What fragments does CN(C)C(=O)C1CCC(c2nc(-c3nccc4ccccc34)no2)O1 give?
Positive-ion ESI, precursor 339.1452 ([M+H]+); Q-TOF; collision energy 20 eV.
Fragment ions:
#Mass,norm. int.
339.146,100
142.087,72
114.092,32
170.072,10
266.093,6
